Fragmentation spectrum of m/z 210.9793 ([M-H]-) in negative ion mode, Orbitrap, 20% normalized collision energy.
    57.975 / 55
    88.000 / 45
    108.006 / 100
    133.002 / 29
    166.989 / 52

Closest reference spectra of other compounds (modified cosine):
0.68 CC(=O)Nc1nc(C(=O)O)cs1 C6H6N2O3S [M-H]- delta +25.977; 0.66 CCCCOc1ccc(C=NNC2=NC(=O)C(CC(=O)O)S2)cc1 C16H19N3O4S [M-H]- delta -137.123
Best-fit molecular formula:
C5H3F3N2O2S
Main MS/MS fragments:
166.989 C4H2F3N2S-
Structure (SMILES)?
FC(F)(F)c1sc(N)nc1C(=O)O
